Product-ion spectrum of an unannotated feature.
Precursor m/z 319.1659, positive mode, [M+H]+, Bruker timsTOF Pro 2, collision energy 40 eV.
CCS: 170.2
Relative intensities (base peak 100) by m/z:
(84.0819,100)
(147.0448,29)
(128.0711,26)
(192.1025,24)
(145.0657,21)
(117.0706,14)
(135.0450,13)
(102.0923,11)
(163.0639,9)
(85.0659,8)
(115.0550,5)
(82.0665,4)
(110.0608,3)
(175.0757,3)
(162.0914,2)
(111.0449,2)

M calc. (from [M+H]+): 319.1659 - 1.0073 = 318.1586 Da
A 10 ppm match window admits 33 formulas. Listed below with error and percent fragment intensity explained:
C10H22N8O2S -0.1 ppm, 39%
C17H22N2O4 +2.1 ppm, 58%
C11H23N6O3P +5.3 ppm, 40%
C10H19FN8O3 +6.9 ppm, 40%
C12H20F2N6O2 -9.3 ppm, 40%
Record: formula C17H22N2O4; mass accuracy +2.1 ppm; RDBE 8; chosen by fragment support.
Assigned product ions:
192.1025 C11H14NO2+, loss of C6H9NO2
147.0448 C9H7O2+, loss of C8H16N2O2
145.0657 C10H9O+, loss of C7H14N2O3
128.0711 C6H10NO2+, loss of C11H13NO2
84.0819 C5H10N+, loss of C12H13NO4; tetrahydropyridinium (piperidine type)
Each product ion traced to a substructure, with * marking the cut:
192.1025 *NCC1(c2ccc3c(c2)OCO3)CC1
128.0711 *C(=O)N1CCCC(O)C1
84.0819 *C1CCCN(*)C1
Identified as O=C(NCC1(c2ccc3c(c2)OCO3)CC1)N1CCCC(O)C1 (molecular formula C17H22N2O4).
The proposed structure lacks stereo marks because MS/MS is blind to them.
